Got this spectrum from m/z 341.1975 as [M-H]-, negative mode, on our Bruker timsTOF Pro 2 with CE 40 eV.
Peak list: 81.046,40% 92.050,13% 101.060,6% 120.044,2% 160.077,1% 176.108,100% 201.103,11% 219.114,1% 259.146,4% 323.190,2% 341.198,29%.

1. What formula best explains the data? C19H26N4O2
2. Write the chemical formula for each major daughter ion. 259.146 C15H19N2O2-, 201.103 C12H13N2O-, 176.108 C11H14NO-, 92.050 C6H6N-, 81.046 C4H5N2-
3. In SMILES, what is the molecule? Cc1nccn1CCCNC(=O)c1ccccc1NC(=O)C(C)(C)C
